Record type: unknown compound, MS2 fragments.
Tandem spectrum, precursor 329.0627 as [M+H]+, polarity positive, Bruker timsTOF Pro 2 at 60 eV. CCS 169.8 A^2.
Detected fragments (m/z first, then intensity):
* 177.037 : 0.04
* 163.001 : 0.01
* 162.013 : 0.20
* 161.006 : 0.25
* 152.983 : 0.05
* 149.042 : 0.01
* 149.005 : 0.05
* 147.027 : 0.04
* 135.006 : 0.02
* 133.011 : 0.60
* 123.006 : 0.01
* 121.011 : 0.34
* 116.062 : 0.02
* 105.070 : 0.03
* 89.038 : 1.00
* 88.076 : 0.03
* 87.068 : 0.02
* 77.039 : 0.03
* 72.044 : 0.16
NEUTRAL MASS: 328.0551
PRECURSOR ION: C13H17N2O4S2+
FRAGMENTS: 152.983 C7H5S2+, 133.011 C8H5S+, 77.039 C6H5+, 72.044 C3H6NO+
DIAGNOSTIC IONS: 77.039 = phenyl
FORMULA: C13H16N2O4S2
RDBE: 7
GROUPS: amide; methoxy; sulfonamide; benzene ring; thiophene
SMILES: COCC(C(N)=O)N(C)S(=O)(=O)c1cc2ccccc2s1
